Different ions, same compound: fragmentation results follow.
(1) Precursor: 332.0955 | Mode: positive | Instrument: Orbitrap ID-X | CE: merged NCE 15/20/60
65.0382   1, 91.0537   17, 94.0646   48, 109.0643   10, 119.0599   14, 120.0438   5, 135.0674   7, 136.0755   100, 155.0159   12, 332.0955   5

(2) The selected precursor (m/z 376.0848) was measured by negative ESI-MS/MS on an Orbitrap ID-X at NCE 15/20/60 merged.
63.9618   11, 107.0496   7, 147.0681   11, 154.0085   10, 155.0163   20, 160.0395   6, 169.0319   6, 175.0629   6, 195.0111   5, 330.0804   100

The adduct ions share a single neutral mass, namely 331.0882 from 332.0955 as [M+H]+, 331.0866 from 376.0848 as [M+HCOO]-.
1. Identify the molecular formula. C17H17NO4S
2. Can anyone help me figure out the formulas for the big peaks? from the [M+H]+ precursor, 155.0159 C7H7O2S+; 136.0755 C8H10NO+; 135.0674 C8H9NO+; 94.0646 C6H8N+; 91.0537 C7H7+
3. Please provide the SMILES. CC(=O)Nc1ccc(C(=O)CS(=O)(=O)c2ccc(C)cc2)cc1
